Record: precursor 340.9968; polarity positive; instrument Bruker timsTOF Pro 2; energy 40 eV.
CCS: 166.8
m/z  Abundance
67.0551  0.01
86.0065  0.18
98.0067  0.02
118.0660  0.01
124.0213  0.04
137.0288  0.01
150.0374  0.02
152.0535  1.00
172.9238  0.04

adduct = [M+H]+
formula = C13H13BrN2O2S
smiles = O=C(NC1(c2nccs2)CCCC1)c1ccc(Br)o1
